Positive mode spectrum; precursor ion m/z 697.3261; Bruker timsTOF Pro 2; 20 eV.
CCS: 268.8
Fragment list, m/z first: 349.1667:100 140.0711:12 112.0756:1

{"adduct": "[2M+H]+", "formula": "C20H20N4O2", "rdbe": "13", "smiles": "CC(=O)N1CCCC1C(=O)Nc1ccc(-n2ncc3ccccc32)cc1"}
